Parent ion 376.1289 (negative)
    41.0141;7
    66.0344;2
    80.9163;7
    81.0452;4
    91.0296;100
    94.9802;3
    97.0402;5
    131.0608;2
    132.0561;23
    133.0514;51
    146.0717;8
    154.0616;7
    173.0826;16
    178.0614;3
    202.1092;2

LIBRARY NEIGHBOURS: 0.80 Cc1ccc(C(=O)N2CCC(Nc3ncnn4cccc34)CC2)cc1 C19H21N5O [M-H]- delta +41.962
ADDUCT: [M+Cl]-
NEUTRAL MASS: 341.1600
CANDIDATE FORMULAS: C16H19N7O2 (-1.5 ppm), C15H23N3O6 (+2.4 ppm), C13H20FN7O3 (-4.9 ppm); 24 CHNOPSFCl formulas within 5 ppm
FORMULA: C16H19N7O2
SMILES: Cn1c(N2CCC(Nc3ncnn4cccc34)C2)cc(=O)n(C)c1=O
INSTRUMENT: Orbitrap ID-X
COLLISION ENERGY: NCE 60%
